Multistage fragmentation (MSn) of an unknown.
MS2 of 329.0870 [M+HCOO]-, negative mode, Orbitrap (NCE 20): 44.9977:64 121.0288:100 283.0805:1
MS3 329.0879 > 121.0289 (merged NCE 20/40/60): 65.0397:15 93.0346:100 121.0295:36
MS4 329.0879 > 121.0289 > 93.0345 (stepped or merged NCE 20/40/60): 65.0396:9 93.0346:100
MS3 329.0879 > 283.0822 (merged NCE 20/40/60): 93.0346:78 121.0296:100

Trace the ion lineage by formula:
C14H17O9- -(C7H12O7)-> C7H5O2- -(CO)-> C6H5O-
C14H17O9- -(CH2O2)-> C13H15O7-
Which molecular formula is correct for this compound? C13H16O7. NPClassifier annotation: Shikimates and Phenylpropanoids; Phenolic acids (C6-C1). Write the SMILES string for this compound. O=Cc1ccccc1OC1OC(CO)C(O)C(O)C1O. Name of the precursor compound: Helicin.
